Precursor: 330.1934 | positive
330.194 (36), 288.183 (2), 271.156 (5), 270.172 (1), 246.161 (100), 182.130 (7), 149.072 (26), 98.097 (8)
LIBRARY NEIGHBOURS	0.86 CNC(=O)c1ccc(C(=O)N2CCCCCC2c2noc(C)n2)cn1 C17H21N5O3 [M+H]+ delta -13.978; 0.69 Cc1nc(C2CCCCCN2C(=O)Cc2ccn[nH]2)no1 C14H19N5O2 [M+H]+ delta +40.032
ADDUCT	[M+H]+
FORMULA	C17H23N5O2
SMILES	Cc1nc(C2CCCCCN2C(=O)c2[nH]nc3c2CCCC3)no1
INSTRUMENT	Bruker timsTOF Pro 2
COLLISION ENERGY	20 eV
CCS	179.2
